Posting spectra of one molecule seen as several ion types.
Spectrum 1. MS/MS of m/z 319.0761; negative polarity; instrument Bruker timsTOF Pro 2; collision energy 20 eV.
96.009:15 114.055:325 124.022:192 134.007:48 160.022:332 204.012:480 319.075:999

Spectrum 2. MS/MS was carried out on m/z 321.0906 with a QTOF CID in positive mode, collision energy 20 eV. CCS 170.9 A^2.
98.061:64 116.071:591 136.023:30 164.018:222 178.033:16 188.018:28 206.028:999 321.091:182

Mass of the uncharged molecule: 320.0834 from 319.0761 as [M-H]-, 320.0833 from 321.0906 as [M+H]+.
Question: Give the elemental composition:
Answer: C15H16N2O4S
Question: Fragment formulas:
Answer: from the [M+H]+ precursor, 206.028 C10H8NO2S+; 164.018 C8H6NOS+; 136.023 C7H6NS+; 116.071 C5H10NO2+; 98.061 C5H8NO+
Question: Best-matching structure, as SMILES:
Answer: O=C(O)C1CCN(C(=O)CC2Sc3ccccc3NC2=O)C1
